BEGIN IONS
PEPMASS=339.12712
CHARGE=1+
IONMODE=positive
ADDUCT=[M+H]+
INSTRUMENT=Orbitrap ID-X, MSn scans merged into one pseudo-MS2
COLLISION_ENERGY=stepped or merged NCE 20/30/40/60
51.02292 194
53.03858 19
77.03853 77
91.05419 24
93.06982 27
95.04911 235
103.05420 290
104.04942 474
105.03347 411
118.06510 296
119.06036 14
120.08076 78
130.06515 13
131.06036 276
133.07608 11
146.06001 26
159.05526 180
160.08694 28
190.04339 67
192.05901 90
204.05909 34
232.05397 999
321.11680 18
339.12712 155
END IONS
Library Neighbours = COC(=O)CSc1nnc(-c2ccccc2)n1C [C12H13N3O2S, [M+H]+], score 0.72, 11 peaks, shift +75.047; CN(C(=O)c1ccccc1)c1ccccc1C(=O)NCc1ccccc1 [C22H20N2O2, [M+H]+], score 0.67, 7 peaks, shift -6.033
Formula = C18H18N4OS
Fragments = 232.05397 C11H10N3OS+, 192.05901 C9H10N3S+, 190.04339 C9H8N3S+, 120.08076 C8H10N+, 118.06510 C8H8N+, 105.03347 C7H5O+, 104.04942 C7H6N+, 77.03853 C6H5+
Rdbe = 12
Groups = amide; thioether; benzene ring
Smiles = n1nc(-c2ccccc2)n(C)c1SCC(=O)Nc1ccc(C)cc1
